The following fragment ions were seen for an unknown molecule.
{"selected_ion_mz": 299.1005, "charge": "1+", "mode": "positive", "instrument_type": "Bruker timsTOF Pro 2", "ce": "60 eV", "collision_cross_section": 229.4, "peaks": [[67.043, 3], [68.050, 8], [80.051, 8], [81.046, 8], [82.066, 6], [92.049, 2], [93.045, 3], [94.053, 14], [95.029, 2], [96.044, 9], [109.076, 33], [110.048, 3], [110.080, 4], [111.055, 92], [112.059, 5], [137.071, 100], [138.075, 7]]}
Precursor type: [M+H]+. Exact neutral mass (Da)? 298.0929. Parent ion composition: C14H14F3N2O2+. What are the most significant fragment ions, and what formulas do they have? 137.071 C7H9N2O+, 111.055 C5H7N2O+, 109.076 C6H9N2+, 94.053 C5H6N2+. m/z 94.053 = C5H6N2+. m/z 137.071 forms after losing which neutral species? C7H5F3O. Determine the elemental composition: C14H13F3N2O2. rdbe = 8. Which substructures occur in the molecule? benzene ring, trifluoromethyl. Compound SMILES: Cc1cnn(CCOc2ccccc2C(F)(F)F)c(=O)c1.
